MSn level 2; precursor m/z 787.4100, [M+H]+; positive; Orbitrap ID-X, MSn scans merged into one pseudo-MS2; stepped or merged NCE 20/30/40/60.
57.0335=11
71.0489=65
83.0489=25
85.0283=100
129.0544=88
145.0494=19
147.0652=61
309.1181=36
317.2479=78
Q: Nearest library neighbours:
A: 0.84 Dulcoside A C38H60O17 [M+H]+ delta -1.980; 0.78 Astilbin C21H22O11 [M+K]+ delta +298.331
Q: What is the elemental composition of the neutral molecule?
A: C39H62O16
Q: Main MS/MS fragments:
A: 317.2479 C21H33O2+; 147.0652 C6H11O4+; 129.0544 C6H9O3+; 85.0283 C4H5O2+; 71.0489 C4H7O+
Q: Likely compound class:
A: Steroids and steroid derivatives / Steroidal glycosides
Q: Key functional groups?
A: ketone; alcohol; glycoside; steroid-type tetracycle
Q: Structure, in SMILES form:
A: CC(=O)C1=CCC2C3CCC4CC(OC5OC(CO)C(OC6OC(C)C(O)C(O)C6O)C(O)C5OC5OC(CO)C(O)C(O)C5O)CCC4(C)C3CCC12C
